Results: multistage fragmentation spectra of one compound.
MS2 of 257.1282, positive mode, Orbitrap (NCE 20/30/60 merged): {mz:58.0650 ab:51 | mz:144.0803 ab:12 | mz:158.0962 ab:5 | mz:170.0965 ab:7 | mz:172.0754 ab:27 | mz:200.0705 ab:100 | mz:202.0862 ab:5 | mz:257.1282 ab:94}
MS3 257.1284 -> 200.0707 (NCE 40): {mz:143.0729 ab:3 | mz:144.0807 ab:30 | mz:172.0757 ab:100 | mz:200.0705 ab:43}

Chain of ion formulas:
C15H17N2O2+ -(C3H7N)-> C12H10NO2+
ADDUCT	[M+H]+
FORMULA	C15H16N2O2
SMILES	CCN1CCc2nc3ccccc3c(C(=O)O)c2C1
